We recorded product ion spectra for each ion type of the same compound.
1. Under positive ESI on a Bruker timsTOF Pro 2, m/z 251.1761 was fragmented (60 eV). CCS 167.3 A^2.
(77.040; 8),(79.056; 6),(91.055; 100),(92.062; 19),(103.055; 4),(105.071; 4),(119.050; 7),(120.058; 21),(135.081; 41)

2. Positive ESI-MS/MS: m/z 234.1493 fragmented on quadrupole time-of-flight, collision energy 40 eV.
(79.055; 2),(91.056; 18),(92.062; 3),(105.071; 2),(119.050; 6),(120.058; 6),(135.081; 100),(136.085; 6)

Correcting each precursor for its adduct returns 250.1688 from 251.1761 as [M+H]+; 250.1686 from 234.1493 as [M+H-NH3]+.
FORMULA	C14H22N2O2
FRAGMENTS	from the [M+H-NH3]+ precursor, 135.081 C9H11O+, 120.058 C8H8O+, 119.050 C8H7O+, 91.056 C7H7+
NAME	4-amino-N-[(4-methoxy-3-methylphenyl)methyl]-N-methylbutanamide
SMILES	COc1ccc(CN(C)C(=O)CCCN)cc1C
